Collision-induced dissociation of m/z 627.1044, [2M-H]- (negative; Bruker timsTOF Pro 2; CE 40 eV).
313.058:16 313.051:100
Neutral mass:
314.0571
Based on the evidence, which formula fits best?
C15H11ClN4O2
